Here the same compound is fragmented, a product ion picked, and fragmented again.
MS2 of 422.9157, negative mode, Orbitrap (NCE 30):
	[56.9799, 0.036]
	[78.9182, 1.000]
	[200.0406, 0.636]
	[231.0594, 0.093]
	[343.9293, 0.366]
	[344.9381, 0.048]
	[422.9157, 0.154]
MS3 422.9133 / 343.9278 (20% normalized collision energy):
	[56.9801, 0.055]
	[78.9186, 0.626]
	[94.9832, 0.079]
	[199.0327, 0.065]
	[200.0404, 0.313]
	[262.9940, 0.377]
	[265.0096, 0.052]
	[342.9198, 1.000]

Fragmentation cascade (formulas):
C12H12BrN2O4S3-, minus CH3O2S gives C11H9BrN2O2S2-
Ion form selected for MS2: [M-H]-
Identify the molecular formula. C12H13BrN2O4S3
Deduced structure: c1ccc(N(C)S(C)(=O)=O)cc1NS(=O)(=O)c1ccc(Br)s1
